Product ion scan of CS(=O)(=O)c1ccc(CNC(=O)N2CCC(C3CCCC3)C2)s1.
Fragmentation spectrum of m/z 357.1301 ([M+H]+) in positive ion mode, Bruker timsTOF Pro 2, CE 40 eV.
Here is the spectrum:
166.123 (999, C10H16NO+), 113.006 (725), 81.070 (353, C6H9+), 140.144 (178, C9H18N+), 174.989 (145, C6H7O2S2+), 138.128 (116, C9H16N+), 100.076 (104, C5H10NO+), 123.117 (97, C9H15+), 121.102 (89, C9H13+), 95.086 (76, C7H11+), 148.112 (49, C10H14N+), 86.061 (48, C4H8NO+), 79.055 (39, C6H7+), 93.070 (38, C7H9+), 109.103 (31, C8H13+), 85.011 (28, C4H5S+)
CCS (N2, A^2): 191.8
